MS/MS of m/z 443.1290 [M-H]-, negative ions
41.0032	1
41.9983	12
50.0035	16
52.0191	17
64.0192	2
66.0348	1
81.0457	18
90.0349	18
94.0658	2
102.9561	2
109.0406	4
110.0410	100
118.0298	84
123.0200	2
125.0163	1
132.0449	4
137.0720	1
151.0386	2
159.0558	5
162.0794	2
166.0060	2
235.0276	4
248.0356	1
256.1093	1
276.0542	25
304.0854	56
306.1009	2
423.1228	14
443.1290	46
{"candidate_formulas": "C22H22ClFN4O3 (-0.4 ppm), C13H24F4N2O10 (-1.0 ppm), C20H26F2N2O3S2 (+2.2 ppm), C20H26FO8P (+3.0 ppm), C19H28ClF3O4S (+3.1 ppm); 140 CHNOPSFCl formulas within 5 ppm", "formula": "C22H22ClFN4O3", "groups": "amide; imide; tertiary amine; urea; benzene ring; piperidine; aryl fluoride", "smiles": "O=C(CN1CCC2(CC1)NC(=O)N(Cc1ccc(Cl)cc1)C2=O)Nc1ccccc1F", "instrument": "Orbitrap ID-X, MSn scans merged into one pseudo-MS2", "collision_energy": "merged NCE 20/40/45/60"}
